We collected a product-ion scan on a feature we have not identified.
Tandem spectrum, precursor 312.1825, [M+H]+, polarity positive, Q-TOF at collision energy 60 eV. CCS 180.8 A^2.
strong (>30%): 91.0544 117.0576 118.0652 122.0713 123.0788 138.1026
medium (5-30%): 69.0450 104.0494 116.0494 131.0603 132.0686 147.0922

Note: [M+H]+ assumed; M = 312.1825 - 1.0073 = 311.1752 Da.
How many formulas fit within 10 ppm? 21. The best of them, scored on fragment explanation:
C14H22FN5O2 -1.7 ppm, 100%
C17H21N5O +2.0 ppm, 100%
C15H26N3O2P -3.3 ppm, 100%
Fragment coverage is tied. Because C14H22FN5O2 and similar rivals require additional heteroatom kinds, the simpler C17H21N5O is chosen (+2.0 ppm; RDBE 10).
Interpretation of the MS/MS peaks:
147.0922 C9H11N2+, loss of C8H11N3O
138.1026 C7H12N3+, loss of C10H10N2O
132.0686 C8H8N2+, loss of C9H14N3O
131.0603 C8H7N2+, loss of C9H15N3O
122.0713 C6H8N3+, loss of C11H14N2O
118.0652 C8H8N+, loss of C9H14N4O
117.0576 C8H7N+, loss of C9H15N4O
116.0494 C8H6N+, loss of C9H16N4O
69.0450 C3H5N2+, loss of C14H17N3O
All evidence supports C17H21N5O with the connectivity n1c(NC2CC(=O)N(C)C2c2cccnc2)ccnc1C(C)C.
